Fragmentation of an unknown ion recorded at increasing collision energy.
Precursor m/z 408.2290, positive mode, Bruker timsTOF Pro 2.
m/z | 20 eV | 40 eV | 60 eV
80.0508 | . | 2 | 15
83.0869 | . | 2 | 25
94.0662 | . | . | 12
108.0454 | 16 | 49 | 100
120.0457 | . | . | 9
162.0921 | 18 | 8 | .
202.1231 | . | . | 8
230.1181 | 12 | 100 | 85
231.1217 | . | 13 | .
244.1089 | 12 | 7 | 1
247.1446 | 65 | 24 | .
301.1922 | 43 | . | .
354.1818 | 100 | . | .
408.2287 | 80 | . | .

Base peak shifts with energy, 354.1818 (C20H24N3O3+) first, then 108.0454 (C6H6NO+) at the top of the ramp.
{"adduct": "[M+H]+", "formula": "C24H29N3O3", "smiles": "c1cc(NC(=O)C2CCCCC2)cc(C(=O)NCc2ccc(OCC3CC3)nc2)c1"}
